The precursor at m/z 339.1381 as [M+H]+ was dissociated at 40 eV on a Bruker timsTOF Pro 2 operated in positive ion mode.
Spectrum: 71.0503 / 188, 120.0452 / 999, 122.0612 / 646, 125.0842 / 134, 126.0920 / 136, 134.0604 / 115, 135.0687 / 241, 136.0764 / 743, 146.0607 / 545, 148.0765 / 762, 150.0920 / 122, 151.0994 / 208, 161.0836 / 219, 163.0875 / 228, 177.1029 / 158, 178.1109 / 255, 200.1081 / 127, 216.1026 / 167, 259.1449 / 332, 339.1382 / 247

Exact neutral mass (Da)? 338.1300
Give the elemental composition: C16H22N2O4S
Can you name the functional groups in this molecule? amide, phenol, aniline nitrogen, benzene ring, piperazine
Canonical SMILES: CS(=O)(=O)C1(C(=O)N2CCN(c3ccccc3O)CC2)CCC1
